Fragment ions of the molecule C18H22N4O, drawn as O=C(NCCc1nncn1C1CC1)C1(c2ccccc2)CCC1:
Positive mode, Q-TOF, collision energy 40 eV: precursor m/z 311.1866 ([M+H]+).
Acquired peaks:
# LARGE (> 30 %)
91.0544 / 103.0545 / 131.0862 / 136.0877
# MEDIUM (5–30 %)
116.0626 / 124.0875 / 129.0705 / 153.1142
# SMALL (≤ 5 %)
84.0558 / 111.0669 / 115.0547 / 163.0985
